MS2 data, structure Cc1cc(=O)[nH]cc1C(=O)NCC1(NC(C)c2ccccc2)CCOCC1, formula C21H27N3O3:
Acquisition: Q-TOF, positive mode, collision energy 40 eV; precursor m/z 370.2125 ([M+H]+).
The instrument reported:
136.040 999 C7H6NO2+
105.070 968 C8H9+
97.065 154 C6H9O+
114.092 95 C6H12NO+
249.124 70 C13H17N2O3+
96.081 66 C6H10N+
79.055 64 C6H7+
103.054 54 C8H7+
77.039 51 C6H5+
219.114 36 C12H15N2O2+
153.066 30 C7H9N2O2+
84.081 25 C5H10N+
